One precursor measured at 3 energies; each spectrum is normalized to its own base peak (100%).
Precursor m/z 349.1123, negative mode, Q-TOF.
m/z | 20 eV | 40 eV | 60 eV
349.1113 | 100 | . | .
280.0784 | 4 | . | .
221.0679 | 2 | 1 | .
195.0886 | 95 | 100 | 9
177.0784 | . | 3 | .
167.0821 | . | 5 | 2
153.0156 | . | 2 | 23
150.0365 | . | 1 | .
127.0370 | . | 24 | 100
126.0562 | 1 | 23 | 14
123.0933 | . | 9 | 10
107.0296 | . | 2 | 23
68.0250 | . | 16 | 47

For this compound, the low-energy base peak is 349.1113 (C16H15F2N4O3-) and the high-energy base peak is 127.0370 (C7H5F2-).
Q: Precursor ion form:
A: [M-H]-
Q: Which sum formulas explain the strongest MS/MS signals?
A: 195.0886 C8H11N4O2-; 153.0156 C8H3F2O-; 127.0370 C7H5F2-; 126.0562 C6H8NO2-; 107.0296 C7H4F-; 68.0250 C2H2N3-
Q: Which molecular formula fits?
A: C16H16F2N4O3
Q: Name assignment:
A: (3R,4S)-3-[2-(2,3-difluorophenyl)acetamido]-4-(1H-1,2,3-triazol-1-yl)cyclopentane-1-carboxylic acid
Q: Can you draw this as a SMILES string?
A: O=C(Cc1cccc(F)c1F)NC1CC(C(=O)O)CC1n1ccnn1
